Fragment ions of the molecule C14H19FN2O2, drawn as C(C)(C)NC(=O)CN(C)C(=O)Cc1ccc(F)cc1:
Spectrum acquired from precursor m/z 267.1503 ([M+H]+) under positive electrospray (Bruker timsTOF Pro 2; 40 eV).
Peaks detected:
>30% | 109.046 [C7H6F+]
5-30% | 83.031 131.121
<5% | 208.077 [C11H11FNO2+]
